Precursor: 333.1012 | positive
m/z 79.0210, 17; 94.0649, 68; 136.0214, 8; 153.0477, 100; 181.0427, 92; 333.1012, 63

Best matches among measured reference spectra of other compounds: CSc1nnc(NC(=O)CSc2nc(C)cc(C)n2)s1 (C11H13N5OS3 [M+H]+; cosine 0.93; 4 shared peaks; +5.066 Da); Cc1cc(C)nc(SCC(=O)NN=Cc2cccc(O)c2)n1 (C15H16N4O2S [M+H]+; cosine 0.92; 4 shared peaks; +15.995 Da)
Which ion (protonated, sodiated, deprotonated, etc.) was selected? [M+Na]+
Write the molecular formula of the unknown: C15H16F2N2O3
Report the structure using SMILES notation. CCCNc1c(F)cc2c(=O)c(C(=O)O)cn(CC)c2c1F
Instrument: Orbitrap ID-X, MSn scans merged into one pseudo-MS2
Collision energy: NCE 20/30/40/60 merged
